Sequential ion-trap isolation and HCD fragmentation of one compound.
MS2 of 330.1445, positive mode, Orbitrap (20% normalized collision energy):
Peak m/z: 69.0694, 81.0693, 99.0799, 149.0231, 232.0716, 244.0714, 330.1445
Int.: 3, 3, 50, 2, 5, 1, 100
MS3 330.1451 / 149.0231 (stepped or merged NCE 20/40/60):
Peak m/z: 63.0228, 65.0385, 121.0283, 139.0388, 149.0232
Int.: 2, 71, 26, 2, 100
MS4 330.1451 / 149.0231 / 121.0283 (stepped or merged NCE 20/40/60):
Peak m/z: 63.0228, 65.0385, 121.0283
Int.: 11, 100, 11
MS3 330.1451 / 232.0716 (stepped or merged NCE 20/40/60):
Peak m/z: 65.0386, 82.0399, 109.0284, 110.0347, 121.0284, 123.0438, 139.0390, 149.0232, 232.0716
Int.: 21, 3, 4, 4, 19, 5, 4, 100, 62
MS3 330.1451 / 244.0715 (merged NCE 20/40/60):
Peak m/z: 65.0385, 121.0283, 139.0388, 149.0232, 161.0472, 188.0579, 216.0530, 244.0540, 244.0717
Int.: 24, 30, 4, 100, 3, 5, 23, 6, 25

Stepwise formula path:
C17H20N3O4+, minus C9H15N3O gives C8H5O3+, minus CO gives C7H5O2+
C17H20N3O4+, minus C6H10O gives C11H10N3O3+
C17H20N3O4+, minus C5H10O gives C12H10N3O3+
Q: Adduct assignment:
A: [M+H]+
Q: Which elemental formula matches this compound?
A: C17H19N3O4
Q: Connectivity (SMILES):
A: O=C(Nc1cnn(CC2CCOCC2)c1)c1ccc2c(c1)OCO2
